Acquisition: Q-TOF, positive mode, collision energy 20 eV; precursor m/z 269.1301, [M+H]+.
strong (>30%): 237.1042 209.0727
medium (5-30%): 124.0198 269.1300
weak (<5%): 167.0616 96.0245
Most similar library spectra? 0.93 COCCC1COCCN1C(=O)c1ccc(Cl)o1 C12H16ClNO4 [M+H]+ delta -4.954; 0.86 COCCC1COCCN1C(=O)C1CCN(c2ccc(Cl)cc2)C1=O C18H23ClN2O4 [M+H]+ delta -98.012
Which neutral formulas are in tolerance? C14H21O3P (0.0 ppm), C15H21ClO2 (-0.7 ppm), C13H17FN2O3 (+1.9 ppm), C8H18ClFN6O (+5.1 ppm); 20 CHNOPSFCl formulas within 10 ppm
Suggest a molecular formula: C13H17FN2O3
Exercise: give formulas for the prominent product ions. 237.1042 C12H14FN2O2+; 209.0727 C10H10FN2O2+; 124.0198 C6H3FNO+
Groups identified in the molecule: amide, methoxy, pyridine, morpholine, aryl fluoride
Tentative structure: COCCC1COCCN1C(=O)c1cncc(F)c1
